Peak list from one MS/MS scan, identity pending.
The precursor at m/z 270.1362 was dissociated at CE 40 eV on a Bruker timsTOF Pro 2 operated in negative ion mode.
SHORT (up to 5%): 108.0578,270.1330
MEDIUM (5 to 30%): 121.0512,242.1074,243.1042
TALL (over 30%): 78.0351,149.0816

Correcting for [M-H]-, the parent compound comes out at 270.1362 + 1.0073 = 271.1435 Da.
10 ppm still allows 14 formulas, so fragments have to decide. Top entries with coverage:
C14H17N5O +0.6 ppm, 96%
C11H18FN5O2 -3.6 ppm, 96%
C12H22N3O2P -5.5 ppm, 71%
C13H21NO5 +5.5 ppm, 84%
Parsimony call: C14H17N5O (+0.6 ppm, RDBE 9) beats C11H18FN5O2, which covers the fragments equally but needs more heteroatom kinds.
Formulas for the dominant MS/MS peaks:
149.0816 C7H9N4-, loss of C7H7NO
121.0512 C5H5N4-, loss of C9H11NO
78.0351 C5H4N-, loss of C9H12N4O
Observed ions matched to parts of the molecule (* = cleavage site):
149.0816 *NCc1nnc(C2CCC2)n1*
78.0351 *c1ccncc1
Formula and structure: C14H17N5O; Cn1c(CNC(=O)c2ccncc2)nnc1C1CCC1
